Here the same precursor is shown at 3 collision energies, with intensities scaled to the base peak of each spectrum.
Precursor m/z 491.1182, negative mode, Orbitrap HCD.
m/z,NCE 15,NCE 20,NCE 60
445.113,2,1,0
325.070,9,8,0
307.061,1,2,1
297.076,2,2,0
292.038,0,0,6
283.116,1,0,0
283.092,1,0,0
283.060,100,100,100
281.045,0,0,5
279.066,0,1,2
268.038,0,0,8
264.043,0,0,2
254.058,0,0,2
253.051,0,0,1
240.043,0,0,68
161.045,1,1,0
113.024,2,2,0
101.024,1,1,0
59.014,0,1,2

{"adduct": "[M+HCOO]-", "formula": "C22H22O10", "np_class": "Polyketides; Polycyclic aromatic polyketides", "smiles": "COc1cc(OC2OC(CO)C(O)C(O)C2O)c2c(c1)C(=O)c1cc(C)cc(O)c1C2=O", "name": "Rheochrysin"}
